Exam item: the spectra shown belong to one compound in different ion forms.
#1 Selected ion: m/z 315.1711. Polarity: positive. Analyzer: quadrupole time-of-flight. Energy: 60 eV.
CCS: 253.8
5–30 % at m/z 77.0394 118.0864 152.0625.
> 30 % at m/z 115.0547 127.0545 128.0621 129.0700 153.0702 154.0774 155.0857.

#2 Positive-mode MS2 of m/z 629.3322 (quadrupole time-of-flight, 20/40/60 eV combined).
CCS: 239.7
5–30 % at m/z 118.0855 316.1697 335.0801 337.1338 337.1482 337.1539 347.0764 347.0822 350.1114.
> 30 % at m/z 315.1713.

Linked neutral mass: 314.1638 from 315.1711 as [M+H]+, 314.1625 from 629.3322 as [2M+H]+
FORMULA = C18H22N2O3
FRAGMENTS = from the [2M+H]+ precursor, 315.1713 C18H23N2O3+; 118.0855 C5H12NO2+
SMILES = COC1COCC1NC(=O)NC(C)c1cccc2ccccc12
